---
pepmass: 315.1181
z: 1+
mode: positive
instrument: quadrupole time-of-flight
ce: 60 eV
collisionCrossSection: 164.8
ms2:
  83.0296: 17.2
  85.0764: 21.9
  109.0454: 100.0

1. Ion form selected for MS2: [M+H]+
2. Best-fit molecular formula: C14H19FN2O3S
3. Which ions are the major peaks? 109.0454 C7H6F+; 85.0764 C4H9N2+
4. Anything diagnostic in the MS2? 109.0454 = fluorobenzyl
5. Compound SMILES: CCS(=O)(=O)N1CCN(C(=O)Cc2ccccc2F)CC1
